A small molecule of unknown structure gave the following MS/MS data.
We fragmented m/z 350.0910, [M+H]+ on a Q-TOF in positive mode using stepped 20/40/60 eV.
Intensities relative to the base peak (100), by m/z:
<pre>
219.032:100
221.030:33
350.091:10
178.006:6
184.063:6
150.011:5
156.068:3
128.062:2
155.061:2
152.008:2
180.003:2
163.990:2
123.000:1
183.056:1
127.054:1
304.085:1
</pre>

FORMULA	C16H16ClN3O4
GROUPS	carboxylic acid; amide; benzene ring; morpholine; pyrazole; aryl chloride
SMILES	c1cccc(Cl)c1-c1nn(C)cc1C(=O)N1CCOC(C(=O)O)C1
